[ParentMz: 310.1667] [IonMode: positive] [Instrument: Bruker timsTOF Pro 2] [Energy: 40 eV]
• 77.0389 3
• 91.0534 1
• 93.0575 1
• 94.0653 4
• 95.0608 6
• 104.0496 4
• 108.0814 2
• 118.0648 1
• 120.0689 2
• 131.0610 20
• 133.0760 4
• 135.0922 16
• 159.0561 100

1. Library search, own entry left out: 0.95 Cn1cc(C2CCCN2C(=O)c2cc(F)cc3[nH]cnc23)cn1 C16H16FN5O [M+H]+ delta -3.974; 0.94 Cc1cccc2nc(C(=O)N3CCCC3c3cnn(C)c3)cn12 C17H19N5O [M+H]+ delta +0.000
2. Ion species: [M+H]+
3. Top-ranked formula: C17H19N5O
4. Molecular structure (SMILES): Cc1ccn2cc(C(=O)N3CCCC3c3cnn(C)c3)nc2c1
